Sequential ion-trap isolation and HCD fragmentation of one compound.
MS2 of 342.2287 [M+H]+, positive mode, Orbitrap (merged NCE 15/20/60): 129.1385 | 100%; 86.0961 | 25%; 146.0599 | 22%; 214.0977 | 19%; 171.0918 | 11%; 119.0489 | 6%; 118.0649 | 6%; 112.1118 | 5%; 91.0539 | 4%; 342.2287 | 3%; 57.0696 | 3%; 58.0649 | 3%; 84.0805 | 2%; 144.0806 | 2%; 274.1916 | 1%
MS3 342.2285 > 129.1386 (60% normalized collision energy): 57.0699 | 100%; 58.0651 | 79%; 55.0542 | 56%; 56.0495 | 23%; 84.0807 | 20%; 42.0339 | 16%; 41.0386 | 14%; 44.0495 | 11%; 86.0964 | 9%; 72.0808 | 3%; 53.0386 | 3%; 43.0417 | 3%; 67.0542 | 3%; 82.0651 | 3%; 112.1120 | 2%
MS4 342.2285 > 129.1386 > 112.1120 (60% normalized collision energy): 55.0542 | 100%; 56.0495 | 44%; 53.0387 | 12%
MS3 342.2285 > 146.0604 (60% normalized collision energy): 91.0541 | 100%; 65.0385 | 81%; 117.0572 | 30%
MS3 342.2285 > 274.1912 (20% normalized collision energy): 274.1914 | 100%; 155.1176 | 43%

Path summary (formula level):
C19H28N5O+ -(C12H11N3O)-> C7H17N2+ -(H3N)-> C7H14N+
C19H28N5O+ -(C10H20N4)-> C9H8NO+
C19H28N5O+ -(C3H4N2)-> C16H24N3O+
1. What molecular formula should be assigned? C19H27N5O
2. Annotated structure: N(Cc1ccccc1Cn1cccn1)C(=O)N1CCCNC(C)(C)C1
